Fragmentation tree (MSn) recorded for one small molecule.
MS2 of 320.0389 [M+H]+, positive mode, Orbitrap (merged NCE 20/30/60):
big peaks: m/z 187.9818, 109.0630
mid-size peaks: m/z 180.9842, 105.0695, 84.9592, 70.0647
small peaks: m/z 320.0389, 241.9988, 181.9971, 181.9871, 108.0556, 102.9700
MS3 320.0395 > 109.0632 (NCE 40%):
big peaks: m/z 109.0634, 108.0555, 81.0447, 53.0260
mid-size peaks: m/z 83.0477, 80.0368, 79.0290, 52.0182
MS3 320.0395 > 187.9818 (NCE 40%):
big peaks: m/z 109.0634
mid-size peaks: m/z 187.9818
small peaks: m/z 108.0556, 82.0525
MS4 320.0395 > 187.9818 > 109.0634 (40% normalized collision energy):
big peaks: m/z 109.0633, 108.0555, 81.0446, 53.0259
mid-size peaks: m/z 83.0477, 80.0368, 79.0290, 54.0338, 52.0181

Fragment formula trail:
C14H15BrN3O+ -(C9H8BrO)-> C5H7N3+
C14H15BrN3O+ -(C9H8O)-> C5H7BrN3+ -(Br)-> C5H7N3+
{"formula": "C14H14BrN3O", "smiles": "Cc1ccccc1CC(=O)N1CCn2ncc(Br)c21"}
